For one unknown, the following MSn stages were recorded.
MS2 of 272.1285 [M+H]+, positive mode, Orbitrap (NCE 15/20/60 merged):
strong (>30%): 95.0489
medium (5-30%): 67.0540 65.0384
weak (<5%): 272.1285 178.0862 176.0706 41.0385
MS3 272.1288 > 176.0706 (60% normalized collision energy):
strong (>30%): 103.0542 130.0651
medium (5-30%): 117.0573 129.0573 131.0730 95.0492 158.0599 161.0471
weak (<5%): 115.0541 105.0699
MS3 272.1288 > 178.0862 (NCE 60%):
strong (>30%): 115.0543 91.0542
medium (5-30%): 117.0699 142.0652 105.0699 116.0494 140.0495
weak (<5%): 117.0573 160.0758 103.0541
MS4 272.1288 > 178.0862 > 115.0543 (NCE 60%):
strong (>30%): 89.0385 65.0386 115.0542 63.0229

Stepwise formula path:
C16H18NO3+ -(C6H8O)-> C10H10NO2+
C16H18NO3+ -(C6H6O)-> C10H12NO2+ -(CH5NO2)-> C9H7+
Formula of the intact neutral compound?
C16H17NO3
Give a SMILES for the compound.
Cc1ccoc1CN1CCc2c(cccc2C(=O)O)C1
